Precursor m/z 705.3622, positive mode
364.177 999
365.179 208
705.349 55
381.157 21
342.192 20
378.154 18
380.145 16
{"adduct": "[2M+Na]+", "formula": "C18H23N5O2", "instrument": "Bruker timsTOF Pro 2", "collision_energy": "20 eV", "ccs": "266.9"}
